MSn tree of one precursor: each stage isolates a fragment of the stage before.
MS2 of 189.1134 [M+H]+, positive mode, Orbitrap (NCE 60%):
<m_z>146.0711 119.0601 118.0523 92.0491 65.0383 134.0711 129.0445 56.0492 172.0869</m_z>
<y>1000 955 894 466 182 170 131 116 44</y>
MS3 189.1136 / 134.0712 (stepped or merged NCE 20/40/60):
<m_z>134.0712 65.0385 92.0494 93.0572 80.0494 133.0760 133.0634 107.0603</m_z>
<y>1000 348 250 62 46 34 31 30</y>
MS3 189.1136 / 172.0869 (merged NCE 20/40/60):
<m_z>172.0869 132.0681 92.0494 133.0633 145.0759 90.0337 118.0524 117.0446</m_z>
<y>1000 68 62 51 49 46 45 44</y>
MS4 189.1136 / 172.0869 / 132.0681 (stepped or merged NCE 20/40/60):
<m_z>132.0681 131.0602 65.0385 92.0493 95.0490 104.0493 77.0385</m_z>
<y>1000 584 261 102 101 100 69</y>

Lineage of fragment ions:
C10H13N4+, minus C3H5N gives C7H8N3+
C10H13N4+, minus H3N gives C10H10N3+, minus C2H2N gives C8H8N2+
{"formula": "C10H12N4", "smiles": "NC1CN(c2nc3ccccc3[nH]2)C1"}
